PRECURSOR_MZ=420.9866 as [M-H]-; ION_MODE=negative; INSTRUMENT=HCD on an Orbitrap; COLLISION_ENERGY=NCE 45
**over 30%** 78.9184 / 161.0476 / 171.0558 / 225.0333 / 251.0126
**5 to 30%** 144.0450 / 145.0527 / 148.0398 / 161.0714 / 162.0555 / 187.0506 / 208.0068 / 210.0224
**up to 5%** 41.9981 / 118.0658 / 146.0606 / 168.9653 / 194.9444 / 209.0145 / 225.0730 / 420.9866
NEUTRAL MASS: 421.9936
FRAGMENTS: 251.0126 C10H7N2O4S-; 225.0333 C9H9N2O3S-; 210.0224 C9H8NO3S-; 208.0068 C9H6NO3S-; 145.0527 C9H7NO-; 144.0450 C9H6NO-; 78.9184 Br-; 41.9981 CNO-
DIAGNOSTIC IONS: 78.9184 = bromide; 41.9981 = cyanate
FORMULA: C17H15BrN2O4S
SMILES: O=C1CCc2cc(S(=O)(=O)NC(=O)Cc3ccc(Br)cc3)ccc2N1
